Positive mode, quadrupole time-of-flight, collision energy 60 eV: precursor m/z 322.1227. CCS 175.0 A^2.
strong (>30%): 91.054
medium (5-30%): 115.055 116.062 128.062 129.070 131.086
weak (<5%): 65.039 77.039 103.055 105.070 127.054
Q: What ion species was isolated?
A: [M+H]+
Q: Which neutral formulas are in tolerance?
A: C9H18F3N3O6 (+2.0 ppm), C15H19N3O3S (+2.2 ppm), C9H22Cl2FN5O2 (+6.1 ppm); 53 CHNOPSFCl formulas within 10 ppm
Q: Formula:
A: C15H19N3O3S
Q: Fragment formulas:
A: 116.062 C9H8+, 115.055 C9H7+, 91.054 C7H7+
Q: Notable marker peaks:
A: 91.054 = benzyl/tropylium
Q: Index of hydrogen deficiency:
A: 8
Q: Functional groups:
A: sulfonamide, benzene ring
Q: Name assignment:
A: N-(5-propyl-1,3,4-oxadiazol-2-yl)-5,6,7,8-tetrahydronaphthalene-1-sulfonamide
Q: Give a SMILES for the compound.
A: CCCc1nnc(NS(=O)(=O)c2cccc3c2CCCC3)o1
